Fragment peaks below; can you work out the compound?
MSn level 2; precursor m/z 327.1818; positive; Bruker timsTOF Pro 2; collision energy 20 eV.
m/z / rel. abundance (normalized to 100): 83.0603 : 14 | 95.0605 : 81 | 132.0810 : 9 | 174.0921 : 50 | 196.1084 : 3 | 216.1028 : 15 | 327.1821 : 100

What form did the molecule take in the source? [M+H]+
Predicted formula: C18H22N4O2
Notes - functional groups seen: amide, benzene ring, imidazole
In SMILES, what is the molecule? C1CN(C(C)=O)C(CC(=O)NCc2cncn2C)c2ccccc21
